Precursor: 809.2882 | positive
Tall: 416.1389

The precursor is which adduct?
[2M+Na]+
What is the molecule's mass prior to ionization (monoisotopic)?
393.1489
What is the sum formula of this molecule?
C22H20FN3O3
Instrument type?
Bruker timsTOF Pro 2
Energy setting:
60 eV
Collision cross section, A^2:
277.3
